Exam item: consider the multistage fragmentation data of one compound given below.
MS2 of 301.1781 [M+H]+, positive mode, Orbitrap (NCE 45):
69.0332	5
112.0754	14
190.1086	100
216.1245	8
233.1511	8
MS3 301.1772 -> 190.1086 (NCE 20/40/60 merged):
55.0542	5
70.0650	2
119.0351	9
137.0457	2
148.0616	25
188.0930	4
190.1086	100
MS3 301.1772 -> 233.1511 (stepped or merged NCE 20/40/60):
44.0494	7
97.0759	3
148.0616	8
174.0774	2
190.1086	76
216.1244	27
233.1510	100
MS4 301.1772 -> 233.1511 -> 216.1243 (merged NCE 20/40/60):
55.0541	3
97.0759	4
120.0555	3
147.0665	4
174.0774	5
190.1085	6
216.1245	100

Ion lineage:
C15H21N6O+ -(C6H9NO)-> C9H12N5+
C15H21N6O+ -(C4H4O)-> C11H17N6+ -(H3N)-> C11H14N5+
Question: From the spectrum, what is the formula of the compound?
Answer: C15H20N6O
Question: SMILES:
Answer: c12ncnc(N3CCCC3)c1cnn2CCNC(=O)C1CC1
